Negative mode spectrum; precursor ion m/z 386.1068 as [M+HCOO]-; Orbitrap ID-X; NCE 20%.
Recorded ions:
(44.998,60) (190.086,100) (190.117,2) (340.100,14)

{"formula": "C19H19NO3S", "groups": "amide, alcohol, benzene ring, furan, thiophene", "smiles": "Cc1ccc(C(=O)NCC(O)c2cc(-c3ccco3)cs2)c(C)c1"}
